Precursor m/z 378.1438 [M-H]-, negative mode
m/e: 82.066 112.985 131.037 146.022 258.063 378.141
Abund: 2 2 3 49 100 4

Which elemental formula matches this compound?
C19H20F3N3O2
Product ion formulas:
146.022 C6H3F3N-
From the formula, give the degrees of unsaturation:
10
Functional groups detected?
amide; alcohol; aniline nitrogen; benzene ring; pyridine; pyrrolidine; trifluoromethyl
What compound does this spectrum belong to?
{1-[2-({[2-(trifluoromethyl)pyridin-3-yl]methyl}amino)benzoyl]pyrrolidin-2-yl}methanol
Translate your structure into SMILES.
O=C(c1ccccc1NCc1cccnc1C(F)(F)F)N1CCCC1CO
Instrument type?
Bruker timsTOF Pro 2
Collision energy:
20/40/60 eV combined
CCS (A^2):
185.3
